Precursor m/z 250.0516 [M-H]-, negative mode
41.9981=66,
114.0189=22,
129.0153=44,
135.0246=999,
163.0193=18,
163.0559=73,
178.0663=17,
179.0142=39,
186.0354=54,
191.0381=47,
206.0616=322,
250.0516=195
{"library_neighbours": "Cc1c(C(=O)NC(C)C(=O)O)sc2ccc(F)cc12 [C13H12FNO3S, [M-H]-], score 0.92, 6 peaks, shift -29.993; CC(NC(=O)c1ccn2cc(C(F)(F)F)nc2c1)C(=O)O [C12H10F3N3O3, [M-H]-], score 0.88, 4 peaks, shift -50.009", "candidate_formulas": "C8H15ClN3O2P (-0.7 ppm), C9H15Cl2N3O (-1.4 ppm), C12H10FNO4 (-2.0 ppm), C7H10F5NO3 (+3.2 ppm); 10 CHNOPSFCl formulas within 5 ppm", "formula": "C12H10FNO4", "precursor_ion": "C12H9FNO4-", "smiles": "CC(NC(=O)c1cc2cc(F)ccc2o1)C(=O)O", "instrument": "Orbitrap ID-X", "collision_energy": "NCE 20"}
